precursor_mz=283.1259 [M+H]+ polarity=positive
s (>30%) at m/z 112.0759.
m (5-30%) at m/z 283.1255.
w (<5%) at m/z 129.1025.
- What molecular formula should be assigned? C14H16F2N2O2
- What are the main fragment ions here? 129.1025 C6H13N2O+; 112.0759 C6H10NO+
- Inferred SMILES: CN1CCC(NC(=O)Cc2cccc(F)c2F)CC1=O
- Instrument: Bruker timsTOF Pro 2
- Which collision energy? 20 eV
- Collision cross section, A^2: 161.0
